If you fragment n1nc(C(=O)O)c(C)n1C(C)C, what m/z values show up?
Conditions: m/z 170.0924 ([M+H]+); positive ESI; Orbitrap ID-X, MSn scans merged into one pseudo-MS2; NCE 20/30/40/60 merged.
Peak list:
strong (>30%): 128.045 [C4H6N3O2+] 170.092 [C7H12N3O2+] 42.034 110.035 [C4H4N3O+]
medium (5-30%): 84.081 69.008 83.013
weak (<5%): 41.038 [C3H5+] 54.034 43.054 [C3H7+] 152.082 [C7H10N3O+] 96.081
